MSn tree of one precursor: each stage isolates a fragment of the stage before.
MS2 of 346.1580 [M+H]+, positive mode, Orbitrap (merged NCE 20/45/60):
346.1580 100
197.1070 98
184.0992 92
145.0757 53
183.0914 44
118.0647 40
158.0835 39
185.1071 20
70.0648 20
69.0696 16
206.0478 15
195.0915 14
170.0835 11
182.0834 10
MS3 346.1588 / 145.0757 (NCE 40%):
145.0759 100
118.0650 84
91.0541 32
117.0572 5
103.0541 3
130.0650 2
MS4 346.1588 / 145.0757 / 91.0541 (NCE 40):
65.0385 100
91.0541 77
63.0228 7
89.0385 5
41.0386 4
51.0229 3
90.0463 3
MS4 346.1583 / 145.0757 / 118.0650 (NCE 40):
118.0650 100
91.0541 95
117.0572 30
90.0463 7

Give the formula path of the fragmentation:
C18H24N3O2S+, minus C9H15NO2S gives C9H9N2+, minus C2H2N2 gives C7H7+
C18H24N3O2S+, minus C9H15NO2S gives C9H9N2+, minus CHN gives C8H8N+
Q: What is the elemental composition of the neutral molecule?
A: C18H23N3O2S
Q: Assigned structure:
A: O=S(=O)(CCC1CC1)N1CCCC1c1ncc(-c2ccccc2)[nH]1
